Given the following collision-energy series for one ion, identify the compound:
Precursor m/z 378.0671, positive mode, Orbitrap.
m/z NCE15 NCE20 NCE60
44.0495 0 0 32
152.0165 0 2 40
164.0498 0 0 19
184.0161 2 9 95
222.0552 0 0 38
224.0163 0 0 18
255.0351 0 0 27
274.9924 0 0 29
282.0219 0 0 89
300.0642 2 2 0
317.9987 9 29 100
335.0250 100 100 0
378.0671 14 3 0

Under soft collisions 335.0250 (C15H12ClN2O3S+) leads; under hard collisions 317.9987 (C15H9ClNO3S+) leads.
ADDUCT	[M+H]+
FRAGMENTS	335.0250 C15H12ClN2O3S+; 317.9987 C15H9ClNO3S+; 282.0219 C15H8NO3S+; 274.9924 C14H8ClO2S+; 184.0161 C8H7ClNO2+; 152.0165 C7H6NOS+; 44.0495 C2H6N+
FORMULA	C17H16ClN3O3S
SMILES	CN1CCc2c(sc3c2C(=O)NC(c2cc4c(cc2Cl)OCO4)N3)C1
